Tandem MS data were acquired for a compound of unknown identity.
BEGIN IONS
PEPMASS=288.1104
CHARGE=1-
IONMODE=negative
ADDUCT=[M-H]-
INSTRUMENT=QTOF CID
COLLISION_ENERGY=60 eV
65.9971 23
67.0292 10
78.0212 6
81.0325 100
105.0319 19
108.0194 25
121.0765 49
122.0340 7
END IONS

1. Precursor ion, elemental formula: C13H14N5O3-
2. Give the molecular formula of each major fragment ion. 122.0340 C5H4N3O-; 121.0765 C7H9N2-; 108.0194 C4H2N3O-; 67.0292 C3H3N2-
3. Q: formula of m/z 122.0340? C5H4N3O-
4. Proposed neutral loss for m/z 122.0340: C8H10N2O2
5. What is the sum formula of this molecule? C13H15N5O3
6. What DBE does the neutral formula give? 9
7. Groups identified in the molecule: carboxylic acid; amide; pyrazole
8. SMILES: O=C(O)Cn1ccc(NC(=O)c2cnn(CC3CC3)c2)n1
